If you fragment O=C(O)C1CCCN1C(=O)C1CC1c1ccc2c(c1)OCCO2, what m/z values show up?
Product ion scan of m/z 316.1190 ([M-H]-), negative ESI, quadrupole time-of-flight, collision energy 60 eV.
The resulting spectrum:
77.0392 (9), 114.0370 (6), 117.0347 (100), 119.0508 (19), 129.0348 (14), 131.0146 (7), 133.0290 (7), 145.0305 (58), 146.0374 (68), 147.0462 (20), 156.0575 (6), 158.0356 (6), 159.0442 (6), 160.0182 (9), 171.0467 (14), 175.0413 (25)
